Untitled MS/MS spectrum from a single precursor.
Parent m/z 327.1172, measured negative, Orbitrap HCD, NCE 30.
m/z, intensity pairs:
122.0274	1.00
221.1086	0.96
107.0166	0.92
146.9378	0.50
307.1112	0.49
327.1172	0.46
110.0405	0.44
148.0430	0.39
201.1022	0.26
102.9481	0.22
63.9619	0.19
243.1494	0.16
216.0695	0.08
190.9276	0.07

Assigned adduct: [M-H]-. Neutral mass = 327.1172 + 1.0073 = 328.1245 Da.
Candidates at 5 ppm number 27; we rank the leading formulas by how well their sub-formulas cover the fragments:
C9H22FN6O2PS -0.6 ppm, 86%
C15H21FN2O3S -3.7 ppm, 86%
C16H14F2N6 -1.0 ppm, 80%
Rather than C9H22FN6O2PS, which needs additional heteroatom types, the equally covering C15H21FN2O3S is selected (-3.7 ppm, RDBE 6).
The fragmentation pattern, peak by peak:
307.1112 C15H19N2O3S-, loss of hydrogen fluoride (FH)
216.0695 C9H14NO3S-, loss of C6H6FN
201.1022 C12H13N2O-, loss of C3H7FO2S
148.0430 C5H10NO2S-, loss of C10H10FNO
122.0274 C3H8NO2S-, loss of C12H12FNO
110.0405 C6H5FN-, loss of C9H15NO3S
107.0166 C3H7O2S-, loss of C12H13FN2O
63.9619 O2S-, loss of C15H20FN2O
Interpreted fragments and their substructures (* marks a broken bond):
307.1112 *c1ccccc1NC(=O)C1CCN(S(=O)(=O)CCC)CC1
216.0695 *C(=O)C1CCN(S(=O)(=O)CCC)CC1
201.1022 *c1ccccc1NC(=O)C1CCN(*)CC1
122.0274 *N(*)S(=O)(=O)CCC
The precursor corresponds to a C15H21FN2O3S species with structure CCCS(=O)(=O)N1CCC(C(=O)Nc2ccccc2F)CC1.
